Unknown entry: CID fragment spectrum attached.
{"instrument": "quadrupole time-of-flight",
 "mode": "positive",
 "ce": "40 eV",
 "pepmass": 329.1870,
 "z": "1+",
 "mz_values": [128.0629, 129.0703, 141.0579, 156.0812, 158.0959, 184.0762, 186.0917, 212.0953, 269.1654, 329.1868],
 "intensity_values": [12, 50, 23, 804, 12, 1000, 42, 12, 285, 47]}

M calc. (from [M+H]+): 329.1870 - 1.0073 = 328.1797 Da
10 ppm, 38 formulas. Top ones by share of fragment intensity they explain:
C11H26ClFN6O2 +2.3 ppm, 57%
C10H26FN6O3P +2.8 ppm, 96%
C19H24N2O3 +3.1 ppm, 99%
C9H22F2N8O3 +4.4 ppm, 97%
C17H21FN6 -4.4 ppm, 39%
Parsimony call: C19H24N2O3 (+3.1 ppm, RDBE 9) beats C9H22F2N8O3, which covers the fragments equally but needs more heteroatom kinds.
Product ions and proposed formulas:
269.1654 C17H21N2O+, loss of C2H4O2
186.0917 C12H12NO+, loss of C7H13NO2
184.0762 C12H10NO+, loss of C7H15NO2
156.0812 C11H10N+, loss of C8H15NO3
The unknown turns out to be methyl 2-[(2,6-dimethylquinolin-3-yl)formamido]-4-methylpentanoate; its formula is C19H24N2O3 and its SMILES is COC(=O)C(CC(C)C)NC(=O)c1cc2cc(C)ccc2nc1C.
